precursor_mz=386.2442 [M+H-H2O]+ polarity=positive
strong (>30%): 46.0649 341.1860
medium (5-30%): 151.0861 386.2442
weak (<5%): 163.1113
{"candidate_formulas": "C13H35FN7O4P (+0.7 ppm), C22H33N3O4 (+0.9 ppm), C20H35F2N3OS (+1.5 ppm), C21H38ClNO4 (-3.6 ppm), C23H34FN3S (+4.3 ppm); 24 CHNOPSFCl formulas within 5 ppm", "formula": "C22H33N3O4", "fragments": "163.1113 C11H15O+, 151.0861 C8H11N2O+", "rdbe": "8", "smiles": "Cc1[nH]c(C(=O)N2CCC(CC(=O)N3CCCC3)CC2)c(C)c1C(=O)OC(C)C", "name": "PROPAN-2-YL 2,4-DIMETHYL-5-{4-[2-OXO-2-(PYRROLIDIN-1-YL)ETHYL]PIPERIDINE-1-CARBONYL}-1H-PYRROLE-3-CARBOXYLATE", "instrument": "Orbitrap ID-X", "collision_energy": "NCE 15"}
